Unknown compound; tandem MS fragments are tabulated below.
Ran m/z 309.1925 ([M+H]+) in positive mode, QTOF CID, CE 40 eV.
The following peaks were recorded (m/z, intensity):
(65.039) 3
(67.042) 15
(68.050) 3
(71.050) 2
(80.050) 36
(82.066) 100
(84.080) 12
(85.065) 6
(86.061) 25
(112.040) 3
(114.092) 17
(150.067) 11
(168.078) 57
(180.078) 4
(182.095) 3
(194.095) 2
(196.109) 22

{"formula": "C15H24N4O3", "smiles": "CCOC(=O)c1cnc(N(C)C2CCN(OC)CC2)nc1C", "name": "ethyl 2-[(1-methoxypiperidin-4-yl)(methyl)amino]-4-methylpyrimidine-5-carboxylate"}
